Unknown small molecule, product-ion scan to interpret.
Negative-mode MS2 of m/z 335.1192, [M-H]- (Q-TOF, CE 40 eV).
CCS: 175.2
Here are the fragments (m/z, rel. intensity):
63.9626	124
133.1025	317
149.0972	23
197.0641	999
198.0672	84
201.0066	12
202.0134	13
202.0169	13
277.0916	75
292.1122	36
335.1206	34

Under [M-H]-, neutral M equals 335.1192 + 1.0073 = 336.1265 Da.
10 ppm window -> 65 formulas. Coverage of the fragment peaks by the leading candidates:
C12H21FN4O4S -0.8 ppm, 94%
C13H25N2O4PS -2.3 ppm, 99%
C15H20N4O3S +2.6 ppm, 100%
C14H25ClN2O3S -2.9 ppm, 99%
C9H21N8O2PS +5.6 ppm, 99%
Tie-break: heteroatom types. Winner C15H20N4O3S (+2.6 ppm, RDBE 8); runner-up C13H25N2O4PS needs more element kinds.
The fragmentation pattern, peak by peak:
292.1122 C14H18N3O2S-, loss of isocyanic acid (CHNO)
197.0641 C10H13O2S-, loss of C5H6N4O
133.1025 C10H13-, loss of C5H6N4O3S
63.9626 O2S-, loss of C15H19N4O
Explained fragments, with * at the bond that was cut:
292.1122 *Cn1cc(NS(=O)(=O)c2c(C)c(C)cc(C)c2C)cn1
197.0641 *S(=O)(=O)c1c(C)c(C)cc(C)c1C
133.1025 *c1c(C)c(C)cc(C)c1C
Best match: Cc1cc(C)c(C)c(S(=O)(=O)Nc2cnn(CC(N)=O)c2)c1C [C15H20N4O3S]
